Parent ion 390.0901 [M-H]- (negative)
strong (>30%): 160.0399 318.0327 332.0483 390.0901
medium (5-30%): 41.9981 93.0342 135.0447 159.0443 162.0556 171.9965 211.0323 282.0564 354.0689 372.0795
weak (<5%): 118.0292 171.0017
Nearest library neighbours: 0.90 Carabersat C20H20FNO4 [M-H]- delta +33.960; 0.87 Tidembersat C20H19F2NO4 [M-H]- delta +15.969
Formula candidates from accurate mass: C18H21ClF3NOS (-2.7 ppm), C20H19ClFNO4 (-3.3 ppm), C24H13N3O3 (+4.3 ppm); 78 CHNOPSFCl formulas within 5 ppm
Which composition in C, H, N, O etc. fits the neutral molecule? C20H19ClFNO4
What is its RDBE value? 11
Class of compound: 1-benzopyrans
Moieties: amide; ketone; alcohol; benzene ring; aryl fluoride; aryl chloride
Report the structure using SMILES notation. CC(=O)c1ccc2c(c1)C(NC(=O)c1ccc(F)c(Cl)c1)C(O)C(C)(C)O2
Known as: Tonabersat
Which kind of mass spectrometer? Orbitrap ID-X
Collision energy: stepped or merged NCE 20/30/60
